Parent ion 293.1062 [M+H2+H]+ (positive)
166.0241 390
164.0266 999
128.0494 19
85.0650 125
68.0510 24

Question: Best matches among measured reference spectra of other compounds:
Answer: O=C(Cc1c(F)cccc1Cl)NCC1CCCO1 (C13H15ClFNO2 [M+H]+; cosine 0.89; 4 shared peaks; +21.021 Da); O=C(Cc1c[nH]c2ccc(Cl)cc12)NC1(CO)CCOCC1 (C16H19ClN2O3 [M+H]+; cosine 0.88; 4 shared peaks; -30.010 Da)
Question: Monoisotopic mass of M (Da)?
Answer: 290.0822
Question: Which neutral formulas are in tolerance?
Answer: C11H16FN2O4P (+0.4 ppm), C7H17Cl2FN6O (+2.7 ppm), C15H15ClN2O2 (+3.7 ppm), C8H18O11 (-5.6 ppm), C18H11FN2O (-7.8 ppm); 48 CHNOPSFCl formulas within 10 ppm
Question: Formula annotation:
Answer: C15H15ClN2O2
Question: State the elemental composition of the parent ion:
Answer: C15H18ClN2O2+
Question: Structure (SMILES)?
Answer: c1cc(Cl)c2c(CC(=O)NC(C#C)COC)c[nH]c2c1
Question: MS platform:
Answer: Bruker timsTOF Pro 2
Question: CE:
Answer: 40 eV
Question: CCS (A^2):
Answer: 159.1
